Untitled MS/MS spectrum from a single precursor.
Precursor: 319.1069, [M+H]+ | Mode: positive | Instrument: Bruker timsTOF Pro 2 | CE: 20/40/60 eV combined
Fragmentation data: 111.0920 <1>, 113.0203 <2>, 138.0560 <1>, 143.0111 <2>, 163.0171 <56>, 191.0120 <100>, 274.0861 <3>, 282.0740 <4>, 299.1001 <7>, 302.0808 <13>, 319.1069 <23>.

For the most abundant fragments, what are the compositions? 302.0808 C14H12F4NO2+; 299.1001 C14H14F3N2O2+; 282.0740 C14H11F3NO2+; 191.0120 C8H3F4O+; 163.0171 C7H3F4+. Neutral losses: H3N (ammonia) to 302.0808; FH (hydrogen fluoride) to 299.1001. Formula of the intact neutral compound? C14H14F4N2O2. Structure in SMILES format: CC1CN(C(=O)c2ccc(F)cc2C(F)(F)F)CC1C(N)=O.
